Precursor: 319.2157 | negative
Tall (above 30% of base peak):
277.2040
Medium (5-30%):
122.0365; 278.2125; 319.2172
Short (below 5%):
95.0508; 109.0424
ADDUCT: [M-H]-
FORMULA: C17H28N4O2
NAME: 1-acetyl-N-[5-methyl-1-(3-methylbutyl)-1H-pyrazol-4-yl]piperidine-2-carboxamide
SMILES: CC(=O)N1CCCCC1C(=O)Nc1cnn(CCC(C)C)c1C
INSTRUMENT: Bruker timsTOF Pro 2
COLLISION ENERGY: stepped 20/40/60 eV
CCS: 187.2
